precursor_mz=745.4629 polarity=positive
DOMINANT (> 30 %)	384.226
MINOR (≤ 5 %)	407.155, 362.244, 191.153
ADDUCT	[2M+Na]+
FORMULA	C20H31N3O3
RDBE	7
SMILES	CCC1CN(C)c2ccccc2CN1C(=O)NCC1(OC)CCOCC1
INSTRUMENT	Bruker timsTOF Pro 2
COLLISION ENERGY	stepped 20/40/60 eV
CCS	260.5
